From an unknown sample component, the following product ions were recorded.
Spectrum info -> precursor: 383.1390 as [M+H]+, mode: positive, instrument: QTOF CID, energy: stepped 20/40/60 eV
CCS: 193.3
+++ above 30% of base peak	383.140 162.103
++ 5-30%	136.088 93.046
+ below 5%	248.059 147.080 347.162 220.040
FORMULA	C19H19ClN6O
SMILES	Cc1ccnc(N2CCN(c3cnn(-c4ccccc4)c(=O)c3Cl)CC2)n1
